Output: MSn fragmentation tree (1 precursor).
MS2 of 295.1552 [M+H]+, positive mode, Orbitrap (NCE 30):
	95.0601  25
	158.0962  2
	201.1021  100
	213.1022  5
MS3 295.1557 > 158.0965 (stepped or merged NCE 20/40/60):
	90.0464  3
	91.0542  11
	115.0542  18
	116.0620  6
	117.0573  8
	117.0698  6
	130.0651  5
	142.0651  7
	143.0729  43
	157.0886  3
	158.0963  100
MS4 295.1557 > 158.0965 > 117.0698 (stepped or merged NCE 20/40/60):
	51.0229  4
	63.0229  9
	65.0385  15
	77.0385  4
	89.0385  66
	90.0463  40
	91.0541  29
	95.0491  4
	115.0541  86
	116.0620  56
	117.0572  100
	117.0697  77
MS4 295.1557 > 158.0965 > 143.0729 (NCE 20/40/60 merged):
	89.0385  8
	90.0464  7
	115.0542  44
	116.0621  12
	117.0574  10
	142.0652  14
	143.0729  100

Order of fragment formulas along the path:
C17H19N4O+ -(C6H7N3O)-> C11H12N+ -(C2H3N)-> C9H9+
C17H19N4O+ -(C6H7N3O)-> C11H12N+ -(CH3)-> C10H9N+
1. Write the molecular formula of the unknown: C17H18N4O
2. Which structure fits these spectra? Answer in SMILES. Cc1[nH]cnc1CN1CCc2c(c3ccccc3n2C)C1=O
3. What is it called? alosetron
